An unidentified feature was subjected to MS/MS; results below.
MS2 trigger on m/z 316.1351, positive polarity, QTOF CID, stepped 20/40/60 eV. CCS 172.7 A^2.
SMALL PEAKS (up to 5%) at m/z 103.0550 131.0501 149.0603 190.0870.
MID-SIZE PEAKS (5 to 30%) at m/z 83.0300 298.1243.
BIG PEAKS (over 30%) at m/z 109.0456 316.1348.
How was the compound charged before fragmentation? [M+H]+. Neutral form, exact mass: 315.1271. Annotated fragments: 298.1243 C18H17FNO2+; 109.0456 C7H6F+. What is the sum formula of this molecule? C18H18FNO3. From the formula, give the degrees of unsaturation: 10. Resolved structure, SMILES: CN(Cc1ccccc1F)C(=O)CCc1ccc(C(=O)O)cc1.
